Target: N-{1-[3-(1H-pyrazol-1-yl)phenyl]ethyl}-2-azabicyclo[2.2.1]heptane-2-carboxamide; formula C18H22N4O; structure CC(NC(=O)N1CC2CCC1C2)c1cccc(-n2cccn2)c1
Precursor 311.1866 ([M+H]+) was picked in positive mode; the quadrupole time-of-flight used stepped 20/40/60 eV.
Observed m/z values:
mz,intensity,formula
77.039,5,C6H5+
79.054,8,C6H7+
81.070,27,C6H9+
98.097,100,C6H12N+
103.055,6,C8H7+
115.055,3,
117.068,6,
124.076,3,C7H10NO+
127.055,4,
129.058,3,C9H7N+
130.065,6,C9H8N+
141.103,9,C7H13N2O+
143.074,4,
144.081,10,
154.066,2,C11H8N+
155.062,2,C10H7N2+
156.069,7,C10H8N2+
171.092,36,C11H11N2+
214.098,4,C12H12N3O+
311.187,33,C18H23N4O+
CCS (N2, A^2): 175.3
